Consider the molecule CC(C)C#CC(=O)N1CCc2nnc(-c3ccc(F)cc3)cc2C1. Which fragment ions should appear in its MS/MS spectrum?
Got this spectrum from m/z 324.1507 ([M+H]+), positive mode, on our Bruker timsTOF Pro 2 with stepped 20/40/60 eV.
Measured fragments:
- S (> 30 %): 228.0933 [C13H11FN3+],324.1513 [C19H19FN3O+]
- M (5–30 %): 201.0830 [C12H10FN2+],213.0815 [C13H10FN2+],226.0811,227.0857,252.0941 [C15H11FN3+],266.1097 [C16H13FN3+],281.0956 [C16H12FN3O+],282.1022,309.1275 [C18H16FN3O+]
- W (≤ 5 %): 280.0886 [C16H11FN3O+]
Ion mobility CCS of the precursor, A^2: 187.6
